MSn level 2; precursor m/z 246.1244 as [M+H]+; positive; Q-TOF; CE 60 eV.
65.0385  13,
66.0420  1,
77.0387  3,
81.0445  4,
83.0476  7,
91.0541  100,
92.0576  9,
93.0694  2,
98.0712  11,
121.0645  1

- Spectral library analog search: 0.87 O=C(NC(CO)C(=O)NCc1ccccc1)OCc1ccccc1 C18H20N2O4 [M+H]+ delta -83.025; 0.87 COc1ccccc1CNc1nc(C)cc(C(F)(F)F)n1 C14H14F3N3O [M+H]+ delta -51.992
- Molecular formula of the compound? C13H15N3O2
- Can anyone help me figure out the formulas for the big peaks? 98.0712 C4H8N3+; 91.0541 C7H7+; 81.0445 C4H5N2+; 65.0385 C5H5+
- Do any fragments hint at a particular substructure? 91.0541 = benzyl/tropylium; 77.0387 = phenyl
- Count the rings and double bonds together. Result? 8
- SMILES: COc1ccccc1CC(=O)Nc1ccn(C)n1
